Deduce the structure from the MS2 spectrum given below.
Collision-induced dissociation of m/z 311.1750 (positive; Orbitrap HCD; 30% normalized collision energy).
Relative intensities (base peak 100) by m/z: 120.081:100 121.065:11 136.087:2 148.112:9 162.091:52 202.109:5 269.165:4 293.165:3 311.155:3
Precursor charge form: [M+H]+. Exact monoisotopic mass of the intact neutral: 310.1681. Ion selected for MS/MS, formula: C19H23N2O2+. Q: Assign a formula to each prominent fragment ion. 269.165 C17H21N2O+; 162.091 C10H12NO+; 120.081 C8H10N+. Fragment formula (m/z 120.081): C8H10N+. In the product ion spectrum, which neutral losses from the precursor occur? C2H2O (ketene) to 269.165. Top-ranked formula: C19H22N2O2. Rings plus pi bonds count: 10. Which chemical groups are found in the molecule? amide; benzene ring. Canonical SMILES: CC(=O)Nc1ccc(Cc2ccc(C)c(NC(C)=O)c2)cc1C.
